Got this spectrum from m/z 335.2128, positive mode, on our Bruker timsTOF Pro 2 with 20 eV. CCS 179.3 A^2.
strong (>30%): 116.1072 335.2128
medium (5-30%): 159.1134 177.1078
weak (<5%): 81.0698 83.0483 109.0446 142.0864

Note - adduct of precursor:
[M+H]+
Computed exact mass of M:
334.2057
Possible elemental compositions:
C19H27FN2O2 (-0.4 ppm), C22H26N2O (+3.0 ppm), C14H27F5N2O (+3.5 ppm), C14H30N4O3S (+5.0 ppm), C11H26N8O4 (-6.5 ppm); 18 CHNOPSFCl formulas within 10 ppm
Assigned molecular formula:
C19H27FN2O2
Which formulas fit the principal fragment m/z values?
177.1078 C12H14F+; 159.1134 C7H15N2O2+; 116.1072 C6H14NO+
Can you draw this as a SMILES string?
CN(CC1CCOC1)C(=O)NC(c1ccccc1F)C1CCCC1
